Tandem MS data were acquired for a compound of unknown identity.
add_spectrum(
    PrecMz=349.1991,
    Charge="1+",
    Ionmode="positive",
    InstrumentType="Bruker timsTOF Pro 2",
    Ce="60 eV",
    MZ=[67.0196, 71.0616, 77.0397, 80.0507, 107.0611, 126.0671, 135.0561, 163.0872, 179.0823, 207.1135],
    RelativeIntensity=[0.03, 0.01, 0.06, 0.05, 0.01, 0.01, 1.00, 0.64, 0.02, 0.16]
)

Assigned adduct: [M+H]+. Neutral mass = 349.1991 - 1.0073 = 348.1918 Da.
Entry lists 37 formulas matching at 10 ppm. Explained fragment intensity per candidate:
C13H25FN6O4 -0.9 ppm, 100%
C16H24N6O3 +2.4 ppm, 100%
C10H25N10O2P +5.4 ppm, 100%
C11H22F2N10O -8.0 ppm, 100%
C14H23F3N6O +9.4 ppm, 100%
Fragment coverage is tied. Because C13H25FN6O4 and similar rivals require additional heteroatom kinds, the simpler C16H24N6O3 is chosen (+2.4 ppm; RDBE 8).
Top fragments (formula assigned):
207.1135 C11H15N2O2+, loss of C5H10N4O
163.0872 C9H11N2O+, loss of C7H14N4O2
135.0561 C7H7N2O+, loss of C9H18N4O2
Observed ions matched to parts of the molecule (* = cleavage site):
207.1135 *C(=O)c1nn(CC)c2c1CC(C)OC2C
Result: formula C16H24N6O3, SMILES CCn1nc(C(=O)NCc2nc(N(C)C)no2)c2c1C(C)OC(C)C2
